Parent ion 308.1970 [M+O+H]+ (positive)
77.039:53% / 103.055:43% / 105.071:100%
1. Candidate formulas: C16H25N3O2 (+0.5 ppm), C9H25N9S (-1.9 ppm), C11H26ClN7 (+3.4 ppm); 9 CHNOPSFCl formulas within 10 ppm
2. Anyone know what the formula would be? C16H25N3O2
3. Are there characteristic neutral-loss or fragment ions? 77.039 = phenyl
4. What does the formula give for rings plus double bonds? 6
5. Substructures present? alcohol; tertiary amine; urea; benzene ring; piperazine
6. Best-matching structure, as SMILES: c1cccc(CCNC(=O)N2CCN(CC(C)O)CC2)c1
7. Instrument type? Bruker timsTOF Pro 2
8. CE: 60 eV
9. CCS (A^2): 166.8
